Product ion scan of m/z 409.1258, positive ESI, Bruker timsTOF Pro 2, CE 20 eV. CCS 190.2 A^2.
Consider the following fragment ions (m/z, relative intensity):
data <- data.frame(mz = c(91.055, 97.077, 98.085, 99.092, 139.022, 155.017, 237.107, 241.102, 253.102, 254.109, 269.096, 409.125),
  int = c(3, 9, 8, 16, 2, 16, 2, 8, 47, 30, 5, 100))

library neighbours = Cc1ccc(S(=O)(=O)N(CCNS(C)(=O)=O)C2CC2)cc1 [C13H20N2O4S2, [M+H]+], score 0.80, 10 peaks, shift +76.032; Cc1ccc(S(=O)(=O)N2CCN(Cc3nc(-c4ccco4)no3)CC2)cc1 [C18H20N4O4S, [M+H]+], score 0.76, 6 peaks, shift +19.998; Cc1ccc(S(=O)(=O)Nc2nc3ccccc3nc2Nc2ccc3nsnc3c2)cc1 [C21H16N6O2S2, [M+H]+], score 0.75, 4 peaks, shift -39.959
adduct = [M+H]+
candidate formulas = C19H24N2O4S2 (+1.9 ppm), C15H20F3N4O4P (+2.7 ppm), C12H21FN8O3S2 (+5.7 ppm), C12H25FN2O10S (-7.0 ppm), C20H21FO8 (-8.6 ppm); 205 CHNOPSFCl formulas within 10 ppm
formula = C19H24N2O4S2
smiles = Cc1ccc(S(=O)(=O)N2CCN(S(=O)(=O)c3ccc(C)cc3)C(C)C2)cc1
